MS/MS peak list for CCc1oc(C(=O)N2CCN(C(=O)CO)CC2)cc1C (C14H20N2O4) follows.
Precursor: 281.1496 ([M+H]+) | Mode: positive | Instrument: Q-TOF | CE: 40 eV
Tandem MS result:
(79.055 6) C6H7+
(81.070 9) C6H9+
(113.072 2) C5H9N2O+
(122.037 3) C7H6O2+
(137.060 100) C8H9O2+
CCS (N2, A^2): 169.1
